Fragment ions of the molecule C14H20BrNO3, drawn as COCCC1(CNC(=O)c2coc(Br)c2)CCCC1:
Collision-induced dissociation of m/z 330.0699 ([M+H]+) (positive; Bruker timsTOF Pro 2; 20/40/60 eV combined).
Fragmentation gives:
[mass_to_charge 67.055, RelativeIntensity 4, assignment C5H7+ | mass_to_charge 81.070, RelativeIntensity 3, assignment C6H9+ | mass_to_charge 109.102, RelativeIntensity 16, assignment C8H13+ | mass_to_charge 116.934, RelativeIntensity 15, assignment C3H2Br+ | mass_to_charge 144.929, RelativeIntensity 12, assignment C4H2BrO+ | mass_to_charge 172.924, RelativeIntensity 100, assignment C5H2BrO2+ | mass_to_charge 173.956, RelativeIntensity 3, assignment C5H5BrNO+ | mass_to_charge 189.950, RelativeIntensity 12, assignment C5H5BrNO2+ | mass_to_charge 201.951, RelativeIntensity 8, assignment C6H5BrNO2+ | mass_to_charge 298.044, RelativeIntensity 66, assignment C13H17BrNO2+ | mass_to_charge 330.071, RelativeIntensity 15, assignment C14H21BrNO3+]
CCS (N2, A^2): 169.1
